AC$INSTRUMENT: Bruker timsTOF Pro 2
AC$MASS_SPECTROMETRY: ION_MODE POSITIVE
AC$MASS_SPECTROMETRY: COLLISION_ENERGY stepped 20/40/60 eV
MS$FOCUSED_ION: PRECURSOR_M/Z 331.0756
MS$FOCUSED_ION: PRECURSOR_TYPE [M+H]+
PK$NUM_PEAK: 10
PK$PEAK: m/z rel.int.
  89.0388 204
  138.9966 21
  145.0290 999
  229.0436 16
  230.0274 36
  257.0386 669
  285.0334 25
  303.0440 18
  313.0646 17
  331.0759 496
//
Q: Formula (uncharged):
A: C16H14N2O4S
Q: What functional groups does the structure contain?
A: ester; amide; benzene ring; furan; thiazole
Q: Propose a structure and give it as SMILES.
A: CCOC(=O)Cc1csc(NC(=O)c2cc3ccccc3o2)n1
